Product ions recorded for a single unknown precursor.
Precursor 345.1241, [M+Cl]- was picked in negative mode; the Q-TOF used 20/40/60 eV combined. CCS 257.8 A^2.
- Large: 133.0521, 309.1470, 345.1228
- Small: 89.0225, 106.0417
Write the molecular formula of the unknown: C16H18N6O. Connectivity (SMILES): CCNC(=O)c1cccc(CNc2ccc3nc(C)nn3n2)c1.
